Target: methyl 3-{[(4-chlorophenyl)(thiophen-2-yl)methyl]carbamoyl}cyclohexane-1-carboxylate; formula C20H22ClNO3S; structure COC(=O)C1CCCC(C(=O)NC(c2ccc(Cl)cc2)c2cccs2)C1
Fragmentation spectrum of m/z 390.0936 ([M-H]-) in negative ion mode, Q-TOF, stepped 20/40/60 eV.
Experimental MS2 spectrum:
mz,intensity
82.9969,38
109.0660,3
152.0717,30
201.0595,12
213.0249,2
358.0673,100
390.0934,83
